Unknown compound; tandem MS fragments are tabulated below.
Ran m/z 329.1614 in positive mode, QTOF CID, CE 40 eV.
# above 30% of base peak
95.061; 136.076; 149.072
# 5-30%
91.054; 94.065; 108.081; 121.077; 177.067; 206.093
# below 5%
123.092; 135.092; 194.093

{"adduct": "[M+H]+", "neutral_mass": "328.1535", "precursor_ion": "C17H21N4O3+", "fragments": "206.093 C10H12N3O2+, 177.067 C9H9N2O2+, 149.072 C8H9N2O+, 136.076 C8H10NO+, 121.077 C7H9N2+, 108.081 C7H10N+, 95.061 C5H7N2+, 94.065 C6H8N+", "formula": "C17H20N4O3", "rdbe": "10", "groups": "imide; pyrazole", "smiles": "Cn1cc(CC2CC(=O)N(Cc3noc4c3CCCC4)C2=O)cn1"}
